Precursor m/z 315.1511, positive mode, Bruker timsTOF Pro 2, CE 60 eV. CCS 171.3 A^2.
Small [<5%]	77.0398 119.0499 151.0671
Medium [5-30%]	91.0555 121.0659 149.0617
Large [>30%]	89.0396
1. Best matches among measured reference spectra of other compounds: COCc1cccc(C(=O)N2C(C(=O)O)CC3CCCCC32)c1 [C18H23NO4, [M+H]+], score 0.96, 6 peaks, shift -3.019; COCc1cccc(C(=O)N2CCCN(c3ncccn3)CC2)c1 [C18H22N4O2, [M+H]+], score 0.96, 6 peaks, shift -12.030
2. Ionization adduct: [M+H]+
3. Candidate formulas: C18H19FN2O2 (+2.4 ppm), C15H23ClF4 (+4.4 ppm), C13H17F3N6 (-9.1 ppm), C15H20F6 (-9.9 ppm), C16H27O2PS (-9.9 ppm); 40 CHNOPSFCl formulas within 10 ppm
4. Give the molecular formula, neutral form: C18H19FN2O2
5. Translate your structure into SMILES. COCc1cccc(C(=O)N2CCN(C)c3cc(F)ccc32)c1
6. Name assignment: 6-fluoro-1-[3-(methoxymethyl)benzoyl]-4-methyl-1,2,3,4-tetrahydroquinoxaline
